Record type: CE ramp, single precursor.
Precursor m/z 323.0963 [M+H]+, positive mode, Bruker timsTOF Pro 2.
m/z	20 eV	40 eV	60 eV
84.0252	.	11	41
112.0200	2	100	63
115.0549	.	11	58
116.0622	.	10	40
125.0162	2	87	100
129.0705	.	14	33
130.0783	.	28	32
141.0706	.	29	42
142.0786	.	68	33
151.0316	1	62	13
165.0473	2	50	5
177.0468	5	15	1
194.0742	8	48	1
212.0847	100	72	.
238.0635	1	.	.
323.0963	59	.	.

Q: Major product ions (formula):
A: 177.0468 C11H10Cl+, 116.0622 C9H8+, 112.0200 C5H3FNO+, 84.0252 C4H3FN+
Q: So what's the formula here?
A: C16H16ClFN2O2
Q: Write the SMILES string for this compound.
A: O=C(c1cc(F)c[nH]1)N1CC(CO)C(c2ccc(Cl)cc2)C1
Q: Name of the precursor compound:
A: [(3S,4R)-4-(4-chlorophenyl)-1-(4-fluoro-1H-pyrrole-2-carbonyl)pyrrolidin-3-yl]methanol
